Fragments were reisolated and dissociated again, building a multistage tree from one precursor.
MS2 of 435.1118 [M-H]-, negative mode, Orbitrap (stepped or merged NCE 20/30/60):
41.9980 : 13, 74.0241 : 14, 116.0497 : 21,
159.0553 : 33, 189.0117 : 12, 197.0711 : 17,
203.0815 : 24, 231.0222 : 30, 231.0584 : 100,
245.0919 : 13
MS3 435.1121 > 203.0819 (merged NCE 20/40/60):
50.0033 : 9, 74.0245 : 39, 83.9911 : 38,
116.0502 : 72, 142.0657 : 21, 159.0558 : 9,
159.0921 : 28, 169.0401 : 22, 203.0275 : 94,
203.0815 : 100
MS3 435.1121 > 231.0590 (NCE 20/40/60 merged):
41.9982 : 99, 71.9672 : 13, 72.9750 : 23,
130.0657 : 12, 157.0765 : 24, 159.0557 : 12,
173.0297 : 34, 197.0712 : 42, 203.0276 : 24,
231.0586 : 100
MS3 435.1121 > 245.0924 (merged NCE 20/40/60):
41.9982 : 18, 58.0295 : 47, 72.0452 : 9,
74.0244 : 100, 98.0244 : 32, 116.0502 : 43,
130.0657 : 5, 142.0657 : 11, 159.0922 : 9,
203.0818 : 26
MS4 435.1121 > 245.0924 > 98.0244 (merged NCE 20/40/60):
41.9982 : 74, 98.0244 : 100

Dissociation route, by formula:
C22H19N4O4S- -(C9H6N2OS)-> C13H13N2O3- -(C9H9NO)-> C4H4NO2-
Formula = C22H20N4O4S
Smiles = O=C(CCSc1nc(=O)c2ccccc2[nH]1)NC(Cc1c[nH]c2ccccc12)C(=O)O
